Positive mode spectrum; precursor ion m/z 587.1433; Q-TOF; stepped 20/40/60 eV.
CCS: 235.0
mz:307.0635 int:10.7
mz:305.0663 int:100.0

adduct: [2M+Na]+
formula: C13H15ClN2O3
